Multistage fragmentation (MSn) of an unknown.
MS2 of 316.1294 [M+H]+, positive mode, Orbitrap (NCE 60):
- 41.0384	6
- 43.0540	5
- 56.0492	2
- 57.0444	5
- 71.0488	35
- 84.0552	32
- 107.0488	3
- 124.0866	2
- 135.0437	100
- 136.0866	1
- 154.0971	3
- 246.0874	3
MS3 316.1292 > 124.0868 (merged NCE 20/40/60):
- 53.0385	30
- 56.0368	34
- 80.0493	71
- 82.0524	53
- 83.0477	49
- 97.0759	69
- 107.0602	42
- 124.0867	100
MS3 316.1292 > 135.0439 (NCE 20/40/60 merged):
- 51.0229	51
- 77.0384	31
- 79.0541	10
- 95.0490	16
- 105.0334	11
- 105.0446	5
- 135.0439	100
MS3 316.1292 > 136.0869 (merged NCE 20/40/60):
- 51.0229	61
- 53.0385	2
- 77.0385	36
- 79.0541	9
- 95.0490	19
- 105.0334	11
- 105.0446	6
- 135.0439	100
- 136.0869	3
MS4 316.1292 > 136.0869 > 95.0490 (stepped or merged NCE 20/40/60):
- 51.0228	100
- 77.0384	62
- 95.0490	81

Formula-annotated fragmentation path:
C16H18N3O4+ -(C10H8O4)-> C6H10N3+
C16H18N3O4+ -(C8H11N3O2)-> C8H7O2+
C16H18N3O4+ -(C9H8O4)-> C7H10N3+
Q: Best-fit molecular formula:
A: C16H17N3O4
Q: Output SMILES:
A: O=C(Cc1ccc2c(c1)OCO2)Nc1cnn(C2CCOC2)c1
